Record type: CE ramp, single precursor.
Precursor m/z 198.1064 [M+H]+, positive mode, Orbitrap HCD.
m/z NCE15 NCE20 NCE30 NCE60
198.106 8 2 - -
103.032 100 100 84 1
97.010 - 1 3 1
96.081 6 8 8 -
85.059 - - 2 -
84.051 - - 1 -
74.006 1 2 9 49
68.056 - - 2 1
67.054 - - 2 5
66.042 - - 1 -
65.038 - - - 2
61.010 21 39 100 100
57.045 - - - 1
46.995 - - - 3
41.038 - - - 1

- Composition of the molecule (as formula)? C9H15N3S
- Which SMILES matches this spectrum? C#CC(C)(C)N1CN=C(SC)NC1
